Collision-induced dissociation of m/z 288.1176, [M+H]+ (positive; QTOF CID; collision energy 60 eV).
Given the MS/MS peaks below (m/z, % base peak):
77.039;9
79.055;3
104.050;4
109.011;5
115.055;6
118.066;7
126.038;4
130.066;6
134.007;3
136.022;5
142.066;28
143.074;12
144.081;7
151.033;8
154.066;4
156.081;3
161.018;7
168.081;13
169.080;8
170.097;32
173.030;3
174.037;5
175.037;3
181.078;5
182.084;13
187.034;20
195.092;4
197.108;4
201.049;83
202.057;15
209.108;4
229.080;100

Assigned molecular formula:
C15H17N3OS
Report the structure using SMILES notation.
NC(=O)CSc1nc2c(n1-c1ccccc1)CCCC2
